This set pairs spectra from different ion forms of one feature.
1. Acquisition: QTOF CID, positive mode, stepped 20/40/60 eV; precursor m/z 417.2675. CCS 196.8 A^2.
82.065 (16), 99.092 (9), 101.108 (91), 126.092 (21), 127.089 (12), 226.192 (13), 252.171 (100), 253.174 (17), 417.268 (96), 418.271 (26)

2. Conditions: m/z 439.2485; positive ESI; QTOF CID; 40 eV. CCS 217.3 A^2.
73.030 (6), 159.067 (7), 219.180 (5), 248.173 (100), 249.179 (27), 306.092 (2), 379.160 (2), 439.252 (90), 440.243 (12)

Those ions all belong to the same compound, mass 416.2602 from 417.2675 as [M+H]+; 416.2593 from 439.2485 as [M+Na]+.
Based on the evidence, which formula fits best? C23H33FN4O2. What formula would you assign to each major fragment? from the [M+H]+ precursor, 252.171 C13H22N3O2+, 226.192 C12H24N3O+, 126.092 C7H12NO+, 101.108 C5H13N2+, 82.065 C5H8N+. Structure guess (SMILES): CN1CCN(C(=O)CC2CCN(C(=O)NC3CC(c4cccc(F)c4)C3)CC2)CC1.
